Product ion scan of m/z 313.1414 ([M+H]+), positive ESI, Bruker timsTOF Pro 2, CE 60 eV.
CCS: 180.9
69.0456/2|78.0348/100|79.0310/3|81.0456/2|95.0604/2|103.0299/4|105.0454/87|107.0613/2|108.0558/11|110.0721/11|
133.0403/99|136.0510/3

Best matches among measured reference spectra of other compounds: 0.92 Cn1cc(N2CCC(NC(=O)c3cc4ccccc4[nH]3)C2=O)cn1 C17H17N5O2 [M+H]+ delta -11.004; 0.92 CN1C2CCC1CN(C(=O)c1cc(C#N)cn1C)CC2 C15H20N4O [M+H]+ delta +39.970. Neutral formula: C15H16N6O2. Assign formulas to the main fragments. 133.0403 C7H5N2O+; 105.0454 C6H5N2+; 78.0348 C5H4N+. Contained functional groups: amide, lactam, nitrile, pyrazole. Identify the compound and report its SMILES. Cn1cc(N2CCC(NC(=O)c3cc(C#N)cn3C)C2=O)cn1.
